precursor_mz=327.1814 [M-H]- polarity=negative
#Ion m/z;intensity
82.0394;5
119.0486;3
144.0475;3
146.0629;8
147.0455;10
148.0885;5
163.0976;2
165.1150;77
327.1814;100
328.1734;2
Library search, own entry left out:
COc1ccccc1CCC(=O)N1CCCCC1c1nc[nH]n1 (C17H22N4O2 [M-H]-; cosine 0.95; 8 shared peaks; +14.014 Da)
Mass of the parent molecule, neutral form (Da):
328.1899
Molecular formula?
C18H24N4O2
Peak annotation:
165.1150 C8H13N4-, 148.0885 C8H10N3-, 147.0455 C9H7O2-, 146.0629 C9H8NO-
Fragment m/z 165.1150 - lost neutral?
C10H10O2
Structure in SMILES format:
COc1ccccc1CCC(=O)N1CCCCC1c1n[nH]c(C)n1
Which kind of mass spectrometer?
Bruker timsTOF Pro 2
Which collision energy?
20/40/60 eV combined
Collision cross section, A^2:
200.8
